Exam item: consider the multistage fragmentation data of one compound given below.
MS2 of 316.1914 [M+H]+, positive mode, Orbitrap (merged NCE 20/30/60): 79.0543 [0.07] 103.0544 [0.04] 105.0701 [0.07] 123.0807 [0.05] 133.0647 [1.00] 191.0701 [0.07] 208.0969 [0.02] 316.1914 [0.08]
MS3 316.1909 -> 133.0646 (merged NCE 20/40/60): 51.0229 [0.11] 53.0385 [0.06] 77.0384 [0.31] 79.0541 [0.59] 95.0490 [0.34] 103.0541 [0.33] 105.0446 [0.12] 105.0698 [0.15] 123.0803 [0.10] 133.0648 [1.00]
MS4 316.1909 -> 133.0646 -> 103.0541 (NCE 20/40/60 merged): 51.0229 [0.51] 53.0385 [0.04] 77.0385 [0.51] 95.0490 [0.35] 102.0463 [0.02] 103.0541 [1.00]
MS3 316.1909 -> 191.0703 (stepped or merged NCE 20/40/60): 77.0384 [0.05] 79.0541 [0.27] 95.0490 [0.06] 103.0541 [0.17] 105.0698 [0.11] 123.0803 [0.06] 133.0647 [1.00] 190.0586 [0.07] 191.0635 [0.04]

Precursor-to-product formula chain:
C19H26NO3+ -(C10H17NO2)-> C9H9O+ -(CH2O)-> C8H7+
C19H26NO3+ -(C8H15N)-> C11H11O3+
{"formula": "C19H25NO3", "smiles": "CCc1ccc(C(=O)OCC(=O)NCCC2=CCCCC2)cc1"}
